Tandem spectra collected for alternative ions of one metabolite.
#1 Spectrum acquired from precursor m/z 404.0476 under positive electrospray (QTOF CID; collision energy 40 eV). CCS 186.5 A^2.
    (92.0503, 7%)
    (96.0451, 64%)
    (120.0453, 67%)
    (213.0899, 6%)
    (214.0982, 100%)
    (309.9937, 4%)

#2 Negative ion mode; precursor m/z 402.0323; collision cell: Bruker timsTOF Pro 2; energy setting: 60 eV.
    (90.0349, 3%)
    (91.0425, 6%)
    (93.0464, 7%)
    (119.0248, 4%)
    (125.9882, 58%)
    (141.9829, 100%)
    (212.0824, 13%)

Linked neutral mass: 403.0403 from 404.0476 as [M+H]+; 403.0396 from 402.0323 as [M-H]-
Formula: C18H14ClN3O4S. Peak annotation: from the [M+H]+ precursor, 309.9937 C13H9ClNO4S+, 214.0982 C12H12N3O+, 120.0453 C7H6NO+, 92.0503 C6H6N+. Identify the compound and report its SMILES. O=C(Nc1ccncc1)c1cccc(NS(=O)(=O)c2cccc(Cl)c2O)c1.
